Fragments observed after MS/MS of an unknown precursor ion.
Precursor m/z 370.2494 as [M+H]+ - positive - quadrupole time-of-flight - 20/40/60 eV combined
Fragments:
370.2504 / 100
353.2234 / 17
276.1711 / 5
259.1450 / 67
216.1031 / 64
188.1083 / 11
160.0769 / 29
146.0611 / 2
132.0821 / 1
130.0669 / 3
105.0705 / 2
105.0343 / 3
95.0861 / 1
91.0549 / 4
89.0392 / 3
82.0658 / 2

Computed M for [M+H]+: 370.2494 - 1.0073 = 369.2421
Taking C22H31N3O2 from the 32 candidates at 10 ppm (+1.3 ppm error, RDBE 9).
Subformula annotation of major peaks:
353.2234 C22H29N2O2+, loss of ammonia (H3N)
276.1711 C15H22N3O2+, loss of C7H10
259.1450 C15H19N2O2+, loss of C7H13N
216.1031 C13H14NO2+, loss of C9H18N2
188.1083 C12H14NO+, loss of C10H18N2O
160.0769 C10H10NO+, loss of C12H22N2O
91.0549 C7H7+, loss of C15H25N3O2; benzyl/tropylium
Fragments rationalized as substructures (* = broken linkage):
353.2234 *CCN(CC1(*)CCCCC1)C(=O)c1ccc(CN2CCCCC2=O)cc1
276.1711 *NCCN(*)C(=O)c1ccc(CN2CCCCC2=O)cc1
216.1031 *C(=O)c1ccc(CN2CCCCC2=O)cc1
188.1083 *c1ccc(CN2CCCCC2=O)cc1
Conclusion: 1-[(4-{1,4-diazaspiro[5.5]undecane-4-carbonyl}phenyl)methyl]piperidin-2-one, C22H31N3O2, O=C1CCCCN1Cc1ccc(C(=O)N2CCNC3(CCCCC3)C2)cc1.
